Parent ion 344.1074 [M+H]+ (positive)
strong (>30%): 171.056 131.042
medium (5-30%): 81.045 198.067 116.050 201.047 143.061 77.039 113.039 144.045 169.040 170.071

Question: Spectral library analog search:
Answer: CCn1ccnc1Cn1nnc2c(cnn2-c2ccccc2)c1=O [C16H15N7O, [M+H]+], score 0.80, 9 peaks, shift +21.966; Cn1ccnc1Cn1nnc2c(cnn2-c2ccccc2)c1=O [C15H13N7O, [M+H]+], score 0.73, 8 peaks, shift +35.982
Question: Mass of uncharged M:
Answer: 343.0993
Question: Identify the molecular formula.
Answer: C15H11F2N7O
Question: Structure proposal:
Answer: O=c1c2cnn(-c3ccccc3)c2nnn1Cc1nccn1C(F)F
Question: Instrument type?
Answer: Bruker timsTOF Pro 2
Question: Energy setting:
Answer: 40 eV
Question: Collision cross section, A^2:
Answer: 176.5
